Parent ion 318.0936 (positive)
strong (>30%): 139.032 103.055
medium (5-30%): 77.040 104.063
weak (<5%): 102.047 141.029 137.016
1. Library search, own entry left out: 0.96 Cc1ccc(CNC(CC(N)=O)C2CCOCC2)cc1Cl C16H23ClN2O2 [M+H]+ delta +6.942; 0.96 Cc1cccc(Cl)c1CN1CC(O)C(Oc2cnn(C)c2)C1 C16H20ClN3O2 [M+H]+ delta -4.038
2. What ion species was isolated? [M+H]+
3. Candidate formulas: C11H19Cl2F2N3O (-3.2 ppm), C14H20ClNO3S (+3.4 ppm), C20H12FNO2 (+3.5 ppm); 58 CHNOPSFCl formulas within 10 ppm
4. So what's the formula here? C14H20ClNO3S
5. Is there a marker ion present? 77.040 = phenyl
6. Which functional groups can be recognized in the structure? sulfone; alcohol; secondary amine; benzene ring; aryl chloride
7. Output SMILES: Cc1cc(Cl)ccc1CNCC1(O)CCS(=O)(=O)CC1
8. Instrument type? Bruker timsTOF Pro 2
9. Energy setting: 60 eV
10. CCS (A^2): 179.1
